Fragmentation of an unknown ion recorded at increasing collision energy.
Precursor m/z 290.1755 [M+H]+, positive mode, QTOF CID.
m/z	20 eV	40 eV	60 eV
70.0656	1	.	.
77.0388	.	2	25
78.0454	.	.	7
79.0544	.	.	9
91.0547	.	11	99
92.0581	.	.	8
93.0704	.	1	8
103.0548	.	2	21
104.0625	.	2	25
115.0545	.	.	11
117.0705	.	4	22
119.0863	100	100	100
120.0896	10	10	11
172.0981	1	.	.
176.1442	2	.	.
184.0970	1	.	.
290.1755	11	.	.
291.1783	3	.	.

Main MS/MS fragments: 119.0863 C9H11+; 117.0705 C9H9+; 115.0545 C9H7+; 104.0625 C8H8+; 103.0548 C8H7+; 91.0547 C7H7+; 77.0388 C6H5+
Molecular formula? C17H23NO3
2D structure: Cc1ccc(CN(C(=O)C2COCCO2)C2CC2)cc1C
Identified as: N-cyclopropyl-N-[(3,4-dimethylphenyl)methyl]-1,4-dioxane-2-carboxamide
